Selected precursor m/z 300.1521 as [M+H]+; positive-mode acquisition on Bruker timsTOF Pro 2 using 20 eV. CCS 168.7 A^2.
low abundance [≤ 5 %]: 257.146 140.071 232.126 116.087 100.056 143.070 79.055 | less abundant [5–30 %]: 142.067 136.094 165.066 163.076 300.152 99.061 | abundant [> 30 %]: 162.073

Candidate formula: C14H19F2N3O2. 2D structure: Cc1noc(C2CC2)c1NC(=O)N1CCCC(F)(F)CC1.
